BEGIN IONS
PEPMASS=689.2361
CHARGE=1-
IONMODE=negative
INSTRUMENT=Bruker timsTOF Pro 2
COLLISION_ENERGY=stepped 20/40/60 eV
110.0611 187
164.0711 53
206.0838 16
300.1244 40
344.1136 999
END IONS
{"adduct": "[2M-H]-", "formula": "C18H19NO6", "smiles": "COc1ccc2c(c1)OCC(C(=O)NCc1cc(C(=O)O)c(C)o1)C2", "name": "5-{[(7-methoxy-3,4-dihydro-2H-1-benzopyran-3-yl)formamido]methyl}-2-methylfuran-3-carboxylic acid"}
